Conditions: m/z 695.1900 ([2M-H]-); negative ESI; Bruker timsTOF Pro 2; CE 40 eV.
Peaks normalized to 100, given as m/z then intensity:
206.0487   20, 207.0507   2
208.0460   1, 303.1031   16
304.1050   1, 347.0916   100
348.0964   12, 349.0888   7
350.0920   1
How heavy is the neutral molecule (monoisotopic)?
348.0989
How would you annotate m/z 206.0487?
C10H9ClN3-
Empirical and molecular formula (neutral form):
C16H17ClN4O3
Groups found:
carboxylic acid; amide; pyridine; pyrrolidine; pyrazole; aryl chloride
Structure, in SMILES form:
Cc1cc(C)n(-c2ccc(Cl)c(C(=O)N3CCC(C(=O)O)C3)n2)n1
